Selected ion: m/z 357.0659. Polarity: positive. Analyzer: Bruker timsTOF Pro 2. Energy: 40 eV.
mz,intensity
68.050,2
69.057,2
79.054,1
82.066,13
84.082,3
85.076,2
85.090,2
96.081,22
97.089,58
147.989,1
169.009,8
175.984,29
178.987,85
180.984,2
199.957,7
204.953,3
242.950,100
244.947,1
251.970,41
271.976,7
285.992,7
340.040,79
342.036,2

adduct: [M+H]+
neutral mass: 356.0573
precursor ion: C13H17ClF3N2O2S+
fragments: 340.040 C13H14ClF3NO2S+, 242.950 C7H3ClF3O2S+, 178.987 C7H3ClF3+
diagnostic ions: 84.082 = tetrahydropyridinium (piperidine type)
formula: C13H16ClF3N2O2S
smiles: C(N)C1CCN(S(=O)(=O)c2ccc(Cl)cc2C(F)(F)F)CC1
